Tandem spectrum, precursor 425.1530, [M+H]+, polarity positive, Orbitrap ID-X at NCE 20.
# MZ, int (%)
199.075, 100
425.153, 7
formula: C23H24N2O4S
precursor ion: C23H25N2O4S+
fragments: 199.075 C13H11O2+
smiles: CCOc1ccc2ccccc2c1C(=O)Nc1ccc(N2CCCCS2(=O)=O)cc1
